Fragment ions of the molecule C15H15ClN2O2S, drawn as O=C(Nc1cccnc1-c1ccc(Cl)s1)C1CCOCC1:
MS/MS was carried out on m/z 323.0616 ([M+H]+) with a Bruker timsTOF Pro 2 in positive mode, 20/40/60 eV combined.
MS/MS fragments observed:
> 30 % | 323.063 [C15H16ClN2O2S+] / 211.010 [C9H8ClN2S+]
5–30 % | 212.008 / 176.040 [C9H8N2S+] / 175.033 / 131.061
≤ 5 % | 236.989 [C10H6ClN2OS+] / 143.062 / 132.069 [C8H8N2+] / 93.046
